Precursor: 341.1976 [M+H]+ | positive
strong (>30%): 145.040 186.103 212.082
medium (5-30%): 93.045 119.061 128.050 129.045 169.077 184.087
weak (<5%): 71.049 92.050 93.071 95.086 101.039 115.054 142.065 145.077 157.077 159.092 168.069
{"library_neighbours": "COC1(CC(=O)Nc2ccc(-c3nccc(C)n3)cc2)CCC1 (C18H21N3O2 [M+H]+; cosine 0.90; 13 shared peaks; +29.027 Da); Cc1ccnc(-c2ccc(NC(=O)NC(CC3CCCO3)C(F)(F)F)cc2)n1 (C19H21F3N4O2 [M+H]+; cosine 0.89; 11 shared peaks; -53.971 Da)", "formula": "C19H24N4O2", "fragments": "212.082 C12H10N3O+; 186.103 C11H12N3+; 169.077 C11H9N2+; 145.040 C8H5N2O+; 119.061 C7H7N2+", "smiles": "Cc1ccnc(-c2ccc(NC(=O)NCCC3CCCCO3)cc2)n1", "instrument": "Bruker timsTOF Pro 2", "collision_energy": "60 eV", "ccs": "275.3"}
